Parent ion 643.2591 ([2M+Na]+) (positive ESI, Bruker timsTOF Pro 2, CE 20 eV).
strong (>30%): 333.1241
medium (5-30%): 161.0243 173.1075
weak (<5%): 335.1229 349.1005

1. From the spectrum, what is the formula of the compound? C15H22N2O3S
2. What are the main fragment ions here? 333.1241 C15H22N2NaO3S+, 173.1075 C11H13N2+, 161.0243 C4H10NaO3S+
3. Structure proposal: COC(C)CS(=O)(=O)N1CCN(C2CC2)c2ccccc21
4. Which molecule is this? 1-cyclopropyl-4-(2-methoxypropanesulfonyl)-1,2,3,4-tetrahydroquinoxaline
